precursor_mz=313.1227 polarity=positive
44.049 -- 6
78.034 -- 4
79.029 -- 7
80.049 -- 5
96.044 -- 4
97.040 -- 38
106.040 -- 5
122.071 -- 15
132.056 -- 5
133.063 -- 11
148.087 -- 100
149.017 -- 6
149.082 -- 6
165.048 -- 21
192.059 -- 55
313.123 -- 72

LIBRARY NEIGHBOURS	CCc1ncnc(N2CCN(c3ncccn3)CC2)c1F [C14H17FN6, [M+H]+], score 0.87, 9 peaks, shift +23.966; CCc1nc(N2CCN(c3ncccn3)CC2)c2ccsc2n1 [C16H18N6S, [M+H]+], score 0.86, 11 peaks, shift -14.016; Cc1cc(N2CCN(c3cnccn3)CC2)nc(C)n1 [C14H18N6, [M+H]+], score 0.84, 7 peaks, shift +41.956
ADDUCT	[M+H]+
NEUTRAL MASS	312.1157
FORMULA	C15H16N6S
GROUPS	piperazine; thiophene; pyrimidine
SMILES	Cc1csc2c(N3CCN(c4ncccn4)CC3)ncnc12
INSTRUMENT	Orbitrap ID-X, MSn scans merged into one pseudo-MS2
COLLISION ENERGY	stepped or merged NCE 20/40/45/60
